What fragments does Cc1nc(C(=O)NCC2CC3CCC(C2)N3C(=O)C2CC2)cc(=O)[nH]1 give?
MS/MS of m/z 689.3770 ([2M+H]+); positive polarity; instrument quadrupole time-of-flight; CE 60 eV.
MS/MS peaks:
[69.0334, 3] C4H5O+;[124.1127, 31] C8H14N+;[166.0634, 3];[192.1389, 9] C12H18NO+;[259.1561, 2] C14H19N4O+;[260.1400, 7] C14H18N3O2+;[277.1664, 100] C14H21N4O2+;[345.1930, 95] C18H25N4O3+
Collision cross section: 258.0
